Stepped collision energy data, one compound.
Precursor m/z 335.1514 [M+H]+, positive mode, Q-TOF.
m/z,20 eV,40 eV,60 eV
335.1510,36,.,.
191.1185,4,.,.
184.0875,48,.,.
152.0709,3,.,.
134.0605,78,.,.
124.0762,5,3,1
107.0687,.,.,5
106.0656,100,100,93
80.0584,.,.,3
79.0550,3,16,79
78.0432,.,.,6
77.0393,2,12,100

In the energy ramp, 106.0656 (C7H8N+) starts as the base peak and 77.0393 (C6H5+) ends as it.
FRAGMENTS: 184.0875 C11H10N3+, 134.0605 C8H8NO+, 106.0656 C7H8N+, 79.0550 C6H7+, 77.0393 C6H5+
FORMULA: C19H18N4O2
SMILES: Cc1ccc(-c2nc(-c3ccc(C(=O)NC4CC4)cc3)no2)nc1C
